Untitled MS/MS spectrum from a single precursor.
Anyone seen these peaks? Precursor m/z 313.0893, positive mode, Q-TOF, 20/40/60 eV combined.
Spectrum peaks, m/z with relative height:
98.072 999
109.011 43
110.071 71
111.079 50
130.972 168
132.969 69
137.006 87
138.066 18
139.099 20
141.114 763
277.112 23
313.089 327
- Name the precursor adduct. [M+H]+
- Key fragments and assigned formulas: 141.114 C6H13N4+; 130.972 C5H4ClS+; 98.072 C4H8N3+
- Name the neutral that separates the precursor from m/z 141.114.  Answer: C7H5ClOS
- MolecularFormula: C13H17ClN4OS
- Rings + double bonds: 7
- Annotation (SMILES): Cc1nnc(CN(C)C(=O)CCc2ccc(Cl)s2)n1C
- Give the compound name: 3-(5-chlorothiophen-2-yl)-N-[(4,5-dimethyl-4H-1,2,4-triazol-3-yl)methyl]-N-methylpropanamide
